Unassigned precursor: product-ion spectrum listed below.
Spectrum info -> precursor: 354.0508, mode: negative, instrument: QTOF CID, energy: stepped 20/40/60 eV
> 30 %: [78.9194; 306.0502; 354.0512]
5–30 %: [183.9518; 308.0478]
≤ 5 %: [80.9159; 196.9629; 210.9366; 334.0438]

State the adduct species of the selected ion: [M-H]-. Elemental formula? C16H19BrFNO2. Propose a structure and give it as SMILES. O=C(O)C1CC2CCCCC2N1Cc1cc(Br)ccc1F. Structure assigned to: 1-[(5-bromo-2-fluorophenyl)methyl]-octahydro-1H-indole-2-carboxylic acid.
